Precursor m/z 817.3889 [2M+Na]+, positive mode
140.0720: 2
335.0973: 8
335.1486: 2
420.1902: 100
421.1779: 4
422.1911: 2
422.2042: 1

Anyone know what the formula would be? C22H27N3O4. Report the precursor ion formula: C44H54N6NaO8+. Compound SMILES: COc1cc(OC)cc(-c2cccc(NC(=O)C3CC(=O)N(C(C)(C)C)C3)n2)c1. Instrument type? Bruker timsTOF Pro 2. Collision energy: 20/40/60 eV combined. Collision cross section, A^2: 283.9.
